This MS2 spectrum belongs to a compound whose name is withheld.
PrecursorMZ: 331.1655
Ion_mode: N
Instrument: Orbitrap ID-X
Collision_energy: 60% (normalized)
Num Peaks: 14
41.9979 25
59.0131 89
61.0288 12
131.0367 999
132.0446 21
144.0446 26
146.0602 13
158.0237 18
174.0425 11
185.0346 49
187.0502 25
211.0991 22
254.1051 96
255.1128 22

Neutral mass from [M-H]-: 331.1655 + 1.0073 = 332.1728 Da.
Tolerance 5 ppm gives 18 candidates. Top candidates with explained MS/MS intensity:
C12H25N6O3P +0.6 ppm, 92%
C11H21FN8O3 +2.1 ppm, 92%
C18H24N2O4 -2.5 ppm, 100%
C11H24N8O2S -4.6 ppm, 89%
C16H23F3N2O2 +4.9 ppm, 81%
Scoring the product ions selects C18H24N2O4 (mass error -2.5 ppm, RDBE 8).
Fragments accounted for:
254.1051 C15H14N2O2-, loss of C3H9O2
185.0346 C10H5N2O2-, loss of C8H18O2
131.0367 C8H5NO-, loss of C10H18NO3
59.0131 C2H3O2-, loss of C16H20N2O2
Portions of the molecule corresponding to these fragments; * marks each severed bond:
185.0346 *CNC(=O)c1cc2ccc(O*)cc2[nH]1
131.0367 *Oc1ccc2cc(*)[nH]c2c1
59.0131 *OCCO
Record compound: N-((1-(2-hydroxyethoxy)cyclopentyl)methyl)-6-methoxy-1H-indole-2-carboxamide [C18H24N2O4] COc1ccc2cc(C(=O)NCC3(OCCO)CCCC3)[nH]c2c1
